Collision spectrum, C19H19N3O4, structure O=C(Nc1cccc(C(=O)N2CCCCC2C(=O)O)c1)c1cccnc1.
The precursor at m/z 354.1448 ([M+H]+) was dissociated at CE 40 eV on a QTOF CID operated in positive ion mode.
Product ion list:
84.0820/0.024 C5H10N+
106.0297/0.179 C6H4NO+
169.0767/0.073 C11H9N2+
170.0619/0.168 C11H8NO+
182.0608/0.021 C12H8NO+
197.0715/0.443 C12H9N2O+
225.0668/1.000 C13H9N2O2+
CCS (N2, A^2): 181.3
